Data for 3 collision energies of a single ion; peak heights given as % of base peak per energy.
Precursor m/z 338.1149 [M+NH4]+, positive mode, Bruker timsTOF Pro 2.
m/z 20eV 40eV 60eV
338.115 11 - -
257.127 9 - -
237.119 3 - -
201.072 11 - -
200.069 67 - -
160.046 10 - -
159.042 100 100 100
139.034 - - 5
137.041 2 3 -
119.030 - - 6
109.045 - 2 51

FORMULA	C13H15F3N2O2S
SMILES	CCN(CCC#N)S(=O)(=O)Cc1ccccc1C(F)(F)F
